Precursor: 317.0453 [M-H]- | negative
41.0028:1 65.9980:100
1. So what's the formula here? C14H11ClN4O3
2. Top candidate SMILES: COc1cc(C(=O)Nc2cnn(-c3ccccc3Cl)c2)on1
3. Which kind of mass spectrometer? Orbitrap ID-X
4. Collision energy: NCE 60
